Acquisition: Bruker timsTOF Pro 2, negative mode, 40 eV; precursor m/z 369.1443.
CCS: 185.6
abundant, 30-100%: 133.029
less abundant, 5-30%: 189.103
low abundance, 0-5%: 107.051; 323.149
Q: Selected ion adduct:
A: [M+HCOO]-
Q: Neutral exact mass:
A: 324.1474
Q: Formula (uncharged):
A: C19H20N2O3
Q: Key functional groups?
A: amide; lactam; phenol; benzene ring; piperazine
Q: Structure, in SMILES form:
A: Cc1ccccc1C1C(=O)NCCN1C(=O)Cc1cccc(O)c1
Q: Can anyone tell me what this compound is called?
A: 4-[2-(3-hydroxyphenyl)acetyl]-3-(2-methylphenyl)piperazin-2-one
